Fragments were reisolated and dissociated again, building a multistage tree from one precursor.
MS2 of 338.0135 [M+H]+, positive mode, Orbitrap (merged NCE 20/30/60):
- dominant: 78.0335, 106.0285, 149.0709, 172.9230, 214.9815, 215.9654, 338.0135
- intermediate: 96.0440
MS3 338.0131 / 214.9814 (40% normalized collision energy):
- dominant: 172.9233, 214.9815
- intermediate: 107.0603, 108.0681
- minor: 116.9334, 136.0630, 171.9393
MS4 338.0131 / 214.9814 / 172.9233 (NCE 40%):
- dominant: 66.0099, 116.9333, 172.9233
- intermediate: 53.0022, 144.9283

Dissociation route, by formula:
C13H13BrN3O3+, minus C6H5NO2 gives C7H8BrN2O+
{"formula": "C13H12BrN3O3", "smiles": "O=C(NCCNC(=O)c1ccc(Br)o1)c1cccnc1"}
